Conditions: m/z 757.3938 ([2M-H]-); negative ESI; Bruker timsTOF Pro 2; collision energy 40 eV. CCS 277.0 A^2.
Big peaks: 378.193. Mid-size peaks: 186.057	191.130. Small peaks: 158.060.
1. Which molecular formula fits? C21H25N5O2
2. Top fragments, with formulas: 378.193 C21H24N5O2-; 191.130 C10H15N4-; 186.057 C11H8NO2-
3. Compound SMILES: COc1ccc2[nH]cc(CC(=O)N3CCCC(c4n[nH]c(C5CC5)n4)C3)c2c1
